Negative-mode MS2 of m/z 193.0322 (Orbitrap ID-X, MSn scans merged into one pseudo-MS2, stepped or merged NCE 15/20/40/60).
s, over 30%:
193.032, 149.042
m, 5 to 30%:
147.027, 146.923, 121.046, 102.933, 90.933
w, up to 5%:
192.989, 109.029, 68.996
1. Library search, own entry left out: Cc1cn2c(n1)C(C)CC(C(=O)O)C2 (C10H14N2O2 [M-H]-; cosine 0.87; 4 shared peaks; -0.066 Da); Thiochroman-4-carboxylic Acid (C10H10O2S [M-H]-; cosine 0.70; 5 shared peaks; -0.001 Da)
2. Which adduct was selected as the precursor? [M-H]-
3. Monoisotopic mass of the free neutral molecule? 194.0402
4. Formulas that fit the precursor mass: C5H11ClN4S (+0.9 ppm), C7H8F2O4 (+2.1 ppm), C10H10O2S (-3.5 ppm); 4 CHNOPSFCl formulas within 5 ppm
5. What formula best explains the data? C10H10O2S
6. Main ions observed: 149.042 C9H9S-; 147.027 C9H7S-
7. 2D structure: Cc1ccc2c(c1)SC(C(=O)O)C2
